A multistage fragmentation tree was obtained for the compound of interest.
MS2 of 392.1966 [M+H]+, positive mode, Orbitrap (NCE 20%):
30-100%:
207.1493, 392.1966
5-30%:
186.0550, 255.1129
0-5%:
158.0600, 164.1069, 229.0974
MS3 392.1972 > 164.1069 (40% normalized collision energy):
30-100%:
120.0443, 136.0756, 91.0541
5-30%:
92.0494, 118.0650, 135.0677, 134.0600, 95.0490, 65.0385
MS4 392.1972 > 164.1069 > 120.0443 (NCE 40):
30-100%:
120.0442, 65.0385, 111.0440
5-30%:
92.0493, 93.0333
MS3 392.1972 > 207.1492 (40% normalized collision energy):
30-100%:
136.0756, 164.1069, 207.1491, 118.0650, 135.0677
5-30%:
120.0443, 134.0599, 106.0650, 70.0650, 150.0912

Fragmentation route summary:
C23H26N3O3+ -(C13H12N2O2)-> C10H14NO+ -(C3H8)-> C7H6NO+
C23H26N3O3+ -(C11H7NO2)-> C12H19N2O+
{"formula": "C23H25N3O3", "smiles": "CCOc1ccccc1N1CCN(C(=O)Cc2cc3ccccc3c(=O)[nH]2)CC1"}
